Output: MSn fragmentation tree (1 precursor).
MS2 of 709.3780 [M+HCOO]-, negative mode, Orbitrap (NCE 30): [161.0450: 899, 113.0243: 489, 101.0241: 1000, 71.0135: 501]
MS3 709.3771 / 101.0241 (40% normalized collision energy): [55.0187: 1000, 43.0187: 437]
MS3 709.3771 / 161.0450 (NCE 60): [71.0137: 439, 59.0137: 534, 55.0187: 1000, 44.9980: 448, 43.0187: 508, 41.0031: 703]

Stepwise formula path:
C37H57O13-, minus C33H52O10 gives C4H5O3-
C37H57O13-, minus C31H48O8 gives C6H9O5-
- What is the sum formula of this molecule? C36H56O11
- What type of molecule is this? Lipids and lipid-like molecules > Steroids and steroid derivatives
- Structure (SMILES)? C=C(C)CCC(=O)C(C)(O)C1C(O)CC2(C)C3CC=C4C(CC(O)C(OC5OC(CO)C(O)C(O)C5O)C4(C)C)C3(C)C(=O)CC12C
